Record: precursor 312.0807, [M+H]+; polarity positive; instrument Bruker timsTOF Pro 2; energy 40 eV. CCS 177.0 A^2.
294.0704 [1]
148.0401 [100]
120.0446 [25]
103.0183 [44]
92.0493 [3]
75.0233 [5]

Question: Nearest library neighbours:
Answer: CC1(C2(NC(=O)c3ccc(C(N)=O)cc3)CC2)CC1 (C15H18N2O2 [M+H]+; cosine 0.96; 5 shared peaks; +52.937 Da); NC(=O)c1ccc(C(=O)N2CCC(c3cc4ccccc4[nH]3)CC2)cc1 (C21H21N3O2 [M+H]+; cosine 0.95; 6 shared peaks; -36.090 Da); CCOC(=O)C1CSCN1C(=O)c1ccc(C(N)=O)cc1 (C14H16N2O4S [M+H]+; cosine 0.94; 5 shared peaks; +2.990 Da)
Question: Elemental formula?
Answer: C16H13N3O2S
Question: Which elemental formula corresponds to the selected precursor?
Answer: C16H14N3O2S+
Question: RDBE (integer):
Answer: 12
Question: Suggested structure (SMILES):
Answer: Cc1ccc2nc(NC(=O)c3ccc(C(N)=O)cc3)sc2c1
Question: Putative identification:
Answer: N1-(6-methyl-1,3-benzothiazol-2-yl)benzene-1,4-dicarboxamide
